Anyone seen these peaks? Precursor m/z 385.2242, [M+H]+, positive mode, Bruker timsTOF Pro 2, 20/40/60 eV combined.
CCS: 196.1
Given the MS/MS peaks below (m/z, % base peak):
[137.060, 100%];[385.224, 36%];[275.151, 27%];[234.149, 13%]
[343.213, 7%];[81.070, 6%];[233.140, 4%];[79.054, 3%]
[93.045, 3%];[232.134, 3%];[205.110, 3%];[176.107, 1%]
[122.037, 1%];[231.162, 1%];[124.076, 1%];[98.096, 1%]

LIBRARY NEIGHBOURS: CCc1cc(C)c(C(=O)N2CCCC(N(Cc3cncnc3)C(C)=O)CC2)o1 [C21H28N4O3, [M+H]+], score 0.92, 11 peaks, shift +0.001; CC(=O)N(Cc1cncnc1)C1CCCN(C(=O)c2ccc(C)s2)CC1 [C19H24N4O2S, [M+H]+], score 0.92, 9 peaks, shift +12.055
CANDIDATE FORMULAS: C21H28N4O3 (+2.0 ppm), C19H33N2O4P (-2.3 ppm), C19H25FN8 (-4.4 ppm); 59 CHNOPSFCl formulas within 10 ppm
FORMULA: C21H28N4O3
SMILES: CCc1oc(C(=O)N2CCCC(N(Cc3cncnc3)C(C)=O)CC2)cc1C
NAME: N-[1-(5-ethyl-4-methylfuran-2-carbonyl)azepan-4-yl]-N-[(pyrimidin-5-yl)methyl]acetamide
